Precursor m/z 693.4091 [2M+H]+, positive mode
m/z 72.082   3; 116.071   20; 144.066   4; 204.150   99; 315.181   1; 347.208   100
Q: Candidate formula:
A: C18H26N4O3
Q: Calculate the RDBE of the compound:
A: 8
Q: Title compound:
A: methyl N-[1-({1-[2-(dimethylamino)ethyl]-1H-indol-5-yl}carbamoyl)-1-methylethyl]carbamate
Q: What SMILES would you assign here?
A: COC(=O)NC(C)(C)C(=O)Nc1ccc2c(ccn2CCN(C)C)c1
Q: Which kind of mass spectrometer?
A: Bruker timsTOF Pro 2
Q: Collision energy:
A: 40 eV
Q: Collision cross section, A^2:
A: 259.5
